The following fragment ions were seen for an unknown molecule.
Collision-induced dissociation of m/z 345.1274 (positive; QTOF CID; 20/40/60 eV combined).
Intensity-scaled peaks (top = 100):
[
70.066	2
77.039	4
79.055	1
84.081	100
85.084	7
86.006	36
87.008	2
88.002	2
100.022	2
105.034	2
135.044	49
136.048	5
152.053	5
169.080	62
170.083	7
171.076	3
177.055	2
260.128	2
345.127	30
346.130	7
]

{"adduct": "[M+H]+", "neutral_mass": "344.1195", "fragments": "169.080 C8H13N2S+, 135.044 C8H7O2+, 84.081 C5H10N+", "diagnostic_ions": "135.044 = methylenedioxybenzyl or methoxybenzoyl; 84.081 = tetrahydropyridinium (piperidine type); 77.039 = phenyl", "formula": "C18H20N2O3S", "rdbe": "10", "groups": "amide; benzene ring; piperidine; thiazole", "smiles": "O=C(CCc1ccc2c(c1)OCO2)N1CCCCC1c1nccs1"}
